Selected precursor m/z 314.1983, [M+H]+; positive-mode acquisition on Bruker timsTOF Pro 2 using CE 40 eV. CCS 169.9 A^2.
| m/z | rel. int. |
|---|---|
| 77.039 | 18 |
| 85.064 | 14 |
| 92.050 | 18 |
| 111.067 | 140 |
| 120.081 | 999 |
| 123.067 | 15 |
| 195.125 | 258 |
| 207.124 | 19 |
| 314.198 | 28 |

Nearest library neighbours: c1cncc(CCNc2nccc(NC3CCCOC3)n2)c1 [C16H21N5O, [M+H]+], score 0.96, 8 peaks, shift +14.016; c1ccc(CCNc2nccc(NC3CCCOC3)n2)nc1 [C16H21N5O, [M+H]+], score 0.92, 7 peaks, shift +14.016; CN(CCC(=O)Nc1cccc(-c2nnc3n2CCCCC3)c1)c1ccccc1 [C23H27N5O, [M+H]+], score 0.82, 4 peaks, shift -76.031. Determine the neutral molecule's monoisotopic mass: 313.1903. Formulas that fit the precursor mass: C17H23N5O (+2.4 ppm), C16H28ClN3O (-3.4 ppm), C12H23F4N5 (+6.6 ppm), C16H27NO5 (+6.7 ppm), C11H28ClN5O3 (+9.4 ppm); 16 CHNOPSFCl formulas within 10 ppm. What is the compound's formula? C17H23N5O. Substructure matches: pyridine; pyrimidine. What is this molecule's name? N2-[2-(6-methylpyridin-3-yl)ethyl]-N4-(oxan-3-yl)pyrimidine-2,4-diamine. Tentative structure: Cc1ccc(CCNc2nccc(NC3CCCOC3)n2)cn1.
